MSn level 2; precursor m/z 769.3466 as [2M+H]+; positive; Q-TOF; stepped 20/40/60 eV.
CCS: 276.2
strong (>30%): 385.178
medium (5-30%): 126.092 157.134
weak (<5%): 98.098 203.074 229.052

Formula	C19H21FN6O2
Smiles	C1(N(C)C(=O)Nc2ccn(-c3cccc(F)c3C#N)n2)CCN2CCOC1C2
